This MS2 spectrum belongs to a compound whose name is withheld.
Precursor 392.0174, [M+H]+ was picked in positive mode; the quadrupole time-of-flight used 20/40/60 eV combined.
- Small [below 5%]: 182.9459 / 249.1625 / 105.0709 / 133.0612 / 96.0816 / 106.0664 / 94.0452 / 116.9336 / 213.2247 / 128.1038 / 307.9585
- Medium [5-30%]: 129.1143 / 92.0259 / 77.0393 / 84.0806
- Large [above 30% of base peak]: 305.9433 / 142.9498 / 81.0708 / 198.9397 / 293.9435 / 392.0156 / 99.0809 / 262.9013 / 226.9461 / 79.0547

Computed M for [M+H]+: 392.0174 - 1.0073 = 391.0101
Allowing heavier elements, C14H18BrNO5S fits at +3.1 ppm (RDBE 6).
Explaining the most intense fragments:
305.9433 C9H9BrNO4S+, loss of C5H10O
293.9435 C8H9BrNO4S+, loss of C6H10O
198.9397 C7H4BrO2+, loss of C7H15NO3S
99.0809 C6H11O+, loss of C8H8BrNO4S
81.0708 C6H9+, loss of C8H10BrNO5S
Observed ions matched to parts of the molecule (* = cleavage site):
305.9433 *CN(C)S(=O)(=O)c1ccc(C(=O)O)cc1Br
293.9435 *N(C)S(=O)(=O)c1ccc(C(=O)O)cc1Br
198.9397 *c1ccc(C(=O)O)cc1Br
99.0809 *CC1CCCOC1
The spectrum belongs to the C14H18BrNO5S compound CN(CC1CCCOC1)S(=O)(=O)c1ccc(C(=O)O)cc1Br.
